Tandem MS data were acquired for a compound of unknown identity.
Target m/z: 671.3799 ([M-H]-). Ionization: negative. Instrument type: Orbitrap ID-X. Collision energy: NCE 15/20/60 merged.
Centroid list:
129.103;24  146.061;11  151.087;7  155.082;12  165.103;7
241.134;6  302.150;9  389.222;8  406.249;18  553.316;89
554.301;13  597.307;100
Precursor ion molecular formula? C39H51N4O6-. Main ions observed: 597.307 C35H41N4O5-, 554.301 C34H40N3O4-, 553.316 C34H41N4O3-, 406.249 C25H32N3O2-, 302.150 C16H20N3O3-, 155.082 C7H11N2O2-, 146.061 C9H8NO-, 129.103 C6H13N2O-. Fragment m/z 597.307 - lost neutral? C4H10O. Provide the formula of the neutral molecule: C39H52N4O6. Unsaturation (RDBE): 16. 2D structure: CC(C)CC(NC(=O)C(Cc1ccccc1)CC(O)C(Cc1ccccc1)NC(=O)OC(C)(C)C)C(=O)NC(Cc1ccccc1)C(N)=O.
